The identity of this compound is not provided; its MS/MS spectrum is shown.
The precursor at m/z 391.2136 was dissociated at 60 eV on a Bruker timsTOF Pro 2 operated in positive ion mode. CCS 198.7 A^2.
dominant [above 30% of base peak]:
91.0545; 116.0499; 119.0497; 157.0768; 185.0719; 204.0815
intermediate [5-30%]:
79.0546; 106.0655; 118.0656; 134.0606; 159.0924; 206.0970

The [M+H]+ assignment implies a neutral mass of 391.2136 - 1.0073 = 390.2063 Da.
Mass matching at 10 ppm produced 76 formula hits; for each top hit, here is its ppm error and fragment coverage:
C20H27FN4O3 -1.0 ppm, 90%
C14H28FN8O2P +1.6 ppm, 100%
C23H26N4O2 +1.9 ppm, 100%
C18H27ClN8 +4.1 ppm, 90%
Result: C23H26N4O2 (+1.9 ppm, RDBE 13). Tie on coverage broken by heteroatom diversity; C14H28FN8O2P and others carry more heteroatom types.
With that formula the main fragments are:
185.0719 C11H9N2O+, loss of C12H18N2O
159.0924 C10H11N2+, loss of C13H16N2O2
157.0768 C10H9N2+, loss of C13H18N2O2
134.0606 C8H8NO+, loss of C15H19N3O
119.0497 C8H7O+, loss of C15H20N4O
118.0656 C8H8N+, loss of C15H19N3O2
116.0499 C8H6N+, loss of C15H21N3O2
106.0655 C7H8N+, loss of C16H19N3O2
91.0545 C7H7+, loss of C16H20N4O2; benzyl/tropylium
Pieces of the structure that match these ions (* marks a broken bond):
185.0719 *C(=O)c1cnc(C)n1-c1ccccc1
159.0924 *c1cnc(C)n1-c1ccccc1
157.0768 *c1cnc(C)n1-c1ccccc1
119.0497 *Cc1cccc(C(*)=O)c1
Record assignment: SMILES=CCC(C)NC(=O)c1cccc(CNC(=O)c2cnc(C)n2-c2ccccc2)c1; formula=C23H26N4O2
